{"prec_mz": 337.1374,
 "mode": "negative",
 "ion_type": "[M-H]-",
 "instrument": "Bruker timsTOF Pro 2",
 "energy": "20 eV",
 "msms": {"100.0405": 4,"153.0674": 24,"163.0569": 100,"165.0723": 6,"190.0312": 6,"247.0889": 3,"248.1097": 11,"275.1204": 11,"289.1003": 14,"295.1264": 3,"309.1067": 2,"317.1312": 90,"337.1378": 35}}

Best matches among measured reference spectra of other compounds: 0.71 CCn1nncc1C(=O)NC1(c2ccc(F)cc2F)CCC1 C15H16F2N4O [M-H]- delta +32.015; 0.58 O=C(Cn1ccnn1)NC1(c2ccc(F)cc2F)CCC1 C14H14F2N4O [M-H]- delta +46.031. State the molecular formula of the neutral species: C17H20F2N2O3. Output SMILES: CC(=O)N1CC(O)CC1C(=O)NC1(c2ccc(F)cc2F)CCC1.
